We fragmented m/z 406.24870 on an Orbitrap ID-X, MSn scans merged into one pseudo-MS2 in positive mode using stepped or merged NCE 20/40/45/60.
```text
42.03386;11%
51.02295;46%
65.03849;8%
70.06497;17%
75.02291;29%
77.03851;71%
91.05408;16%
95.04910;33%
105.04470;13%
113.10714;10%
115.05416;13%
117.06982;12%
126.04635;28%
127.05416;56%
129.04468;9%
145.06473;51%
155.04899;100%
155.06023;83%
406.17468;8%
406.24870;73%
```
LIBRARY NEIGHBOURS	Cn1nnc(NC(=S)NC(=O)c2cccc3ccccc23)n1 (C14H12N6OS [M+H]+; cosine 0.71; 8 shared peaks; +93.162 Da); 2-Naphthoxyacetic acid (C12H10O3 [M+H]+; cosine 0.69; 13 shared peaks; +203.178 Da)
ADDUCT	[M+H]+
CANDIDATE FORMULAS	C25H31N3O2 (-0.5 ppm), C18H31N9S (-2.2 ppm), C23H36NO3P (-4.6 ppm); 23 CHNOPSFCl formulas within 5 ppm
FORMULA	C25H31N3O2
DIAGNOSTIC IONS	77.03851 = phenyl
SMILES	CN1CCN(CC#CCOC2CCN(C(=O)c3cccc4ccccc34)CC2)CC1
NAME	1-methyl-4-(4-{[1-(naphthalene-1-carbonyl)piperidin-4-yl]oxy}but-2-yn-1-yl)piperazine
